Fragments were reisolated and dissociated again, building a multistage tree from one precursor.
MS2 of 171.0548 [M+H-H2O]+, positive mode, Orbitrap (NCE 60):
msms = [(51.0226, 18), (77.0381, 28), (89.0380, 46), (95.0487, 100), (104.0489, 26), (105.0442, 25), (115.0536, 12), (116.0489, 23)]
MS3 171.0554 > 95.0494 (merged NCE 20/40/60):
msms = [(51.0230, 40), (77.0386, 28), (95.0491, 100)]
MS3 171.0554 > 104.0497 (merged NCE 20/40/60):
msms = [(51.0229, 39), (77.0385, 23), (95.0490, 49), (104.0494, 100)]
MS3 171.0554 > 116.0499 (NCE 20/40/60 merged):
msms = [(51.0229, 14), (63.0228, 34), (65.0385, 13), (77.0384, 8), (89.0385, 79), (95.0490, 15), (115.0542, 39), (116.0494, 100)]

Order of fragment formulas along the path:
C10H7N2O+ -(C2HNO)-> C8H6N+
{"formula": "C10H8N2O2", "smiles": "O=C(O)c1cn[nH]c1-c1ccccc1"}
